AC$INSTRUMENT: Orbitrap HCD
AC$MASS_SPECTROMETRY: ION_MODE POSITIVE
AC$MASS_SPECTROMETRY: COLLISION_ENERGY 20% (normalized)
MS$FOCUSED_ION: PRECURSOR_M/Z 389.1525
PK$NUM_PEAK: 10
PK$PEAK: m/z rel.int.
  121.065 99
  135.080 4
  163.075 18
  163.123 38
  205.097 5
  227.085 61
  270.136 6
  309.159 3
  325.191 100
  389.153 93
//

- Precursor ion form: [M+H]+
- Determine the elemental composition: C20H24N2O4S
- SMILES: COc1ccc(CCC(=O)Nc2ccc(N3CCCCS3(=O)=O)cc2)cc1
